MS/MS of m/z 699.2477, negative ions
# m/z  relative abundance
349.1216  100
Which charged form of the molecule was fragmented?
[2M-H]-
Neutral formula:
C17H19FN2O5
Which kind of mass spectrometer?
Bruker timsTOF Pro 2
Which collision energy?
20 eV
CCS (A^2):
242.7
